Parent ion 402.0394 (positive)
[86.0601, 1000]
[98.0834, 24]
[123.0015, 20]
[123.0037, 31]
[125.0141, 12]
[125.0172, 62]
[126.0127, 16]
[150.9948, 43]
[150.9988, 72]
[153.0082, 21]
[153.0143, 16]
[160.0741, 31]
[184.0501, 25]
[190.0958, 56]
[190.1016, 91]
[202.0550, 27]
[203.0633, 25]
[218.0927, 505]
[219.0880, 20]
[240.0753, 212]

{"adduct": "[M+Na]+", "candidate_formulas": "C10H15Cl2N9OS (+1.2 ppm), C17H15Cl2N3O3 (+3.0 ppm), C15H8F3N5O4 (-7.0 ppm), C18H10ClN5O3 (+7.8 ppm), C11H18N5O4PS2 (-9.5 ppm); 161 CHNOPSFCl formulas within 10 ppm", "formula": "C17H15Cl2N3O3", "precursor_ion": "C17H15Cl2N3NaO3+", "fragments": "240.0753 C11H11N3NaO2+, 218.0927 C11H12N3O2+, 86.0601 C4H8NO+", "smiles": "Cc1ccnc2c1NC(=O)CN2C(=O)C(C)Oc1cccc(Cl)c1Cl", "instrument": "Bruker timsTOF Pro 2", "collision_energy": "40 eV", "ccs": "194.6"}
